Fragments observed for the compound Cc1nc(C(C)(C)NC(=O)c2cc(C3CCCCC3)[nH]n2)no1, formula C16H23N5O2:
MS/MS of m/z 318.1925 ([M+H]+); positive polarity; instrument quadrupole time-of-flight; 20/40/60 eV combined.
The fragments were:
318.193; 8.5 (C16H24N5O2+) / 234.161; 11.5 (C13H20N3O+) / 194.130; 16.5 (C10H16N3O+) / 177.103; 100.0 (C10H13N2O+) / 125.072; 3.5 (C6H9N2O+)
Ion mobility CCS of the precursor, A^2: 182.8
